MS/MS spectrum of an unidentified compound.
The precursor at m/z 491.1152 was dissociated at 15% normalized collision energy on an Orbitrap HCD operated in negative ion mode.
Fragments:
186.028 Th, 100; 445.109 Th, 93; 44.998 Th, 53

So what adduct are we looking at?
[M+HCOO]-
Formula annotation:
C22H15F5N4O
Proper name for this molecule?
N-[(2,4-DIFLUOROPHENYL)METHYL]-4-{[2-(TRIFLUOROMETHYL)-3H-IMIDAZO[4,5-B]PYRIDIN-3-YL]METHYL}BENZAMIDE
Q: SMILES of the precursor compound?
O=C(NCc1ccc(F)cc1F)c1ccc(Cn2c(C(F)(F)F)nc3cccnc32)cc1
